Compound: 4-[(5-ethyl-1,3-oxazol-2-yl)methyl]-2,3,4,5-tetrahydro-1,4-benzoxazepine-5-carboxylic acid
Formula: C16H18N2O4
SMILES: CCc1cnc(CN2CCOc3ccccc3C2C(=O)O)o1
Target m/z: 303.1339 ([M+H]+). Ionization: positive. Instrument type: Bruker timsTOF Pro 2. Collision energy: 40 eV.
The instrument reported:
67.043/0.02 (C4H5N+)
80.050/0.04 (C5H6N+)
82.066/0.09 (C5H8N+)
110.061/1.00 (C6H8NO+)
121.066/0.03 (C8H9O+)
131.050/0.04 (C9H7O+)
133.029/0.09 (C8H5O2+)
148.076/0.50 (C9H10NO+)
178.087/0.61 (C10H12NO2+)
206.082/0.10 (C11H12NO3+)
257.129/0.04 (C15H17N2O2+)
Ion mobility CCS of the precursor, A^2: 168.7
